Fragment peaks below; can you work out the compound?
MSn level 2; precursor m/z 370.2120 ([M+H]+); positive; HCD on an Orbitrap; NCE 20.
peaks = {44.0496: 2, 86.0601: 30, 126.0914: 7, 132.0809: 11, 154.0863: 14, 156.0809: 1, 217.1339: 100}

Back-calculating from [M+H]+, 370.2120 - 1.0073 yields a neutral mass of 369.2047 Da.
Accurate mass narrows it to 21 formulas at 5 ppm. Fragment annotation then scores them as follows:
C11H25F2N9O3 -0.3 ppm, 92%
C15H28N7O2P +1.4 ppm, 100%
C21H27N3O3 -1.4 ppm, 100%
C14H24FN9O2 +2.8 ppm, 100%
C18H28FN3O4 -4.5 ppm, 99%
Rather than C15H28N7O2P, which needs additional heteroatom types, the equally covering C21H27N3O3 is selected (-1.4 ppm, RDBE 10).
Assigned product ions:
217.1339 C13H17N2O+, loss of C8H11NO2
154.0863 C8H12NO2+, loss of C13H16N2O
132.0809 C9H10N+, loss of C12H18N2O3
126.0914 C7H12NO+, loss of C14H16N2O2
86.0601 C4H8NO+, loss of C17H20N2O2
Note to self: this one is CC(NC(=O)C1CCC1)C(=O)N1CCOCC1Cc1c[nH]c2ccccc12, C21H27N3O3.
